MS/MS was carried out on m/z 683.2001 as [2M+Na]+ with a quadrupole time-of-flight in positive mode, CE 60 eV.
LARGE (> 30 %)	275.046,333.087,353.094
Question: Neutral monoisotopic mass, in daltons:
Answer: 330.1050
Question: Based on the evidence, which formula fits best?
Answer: C14H19FN2O4S
Question: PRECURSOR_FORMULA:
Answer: C28H38F2N4NaO8S2+
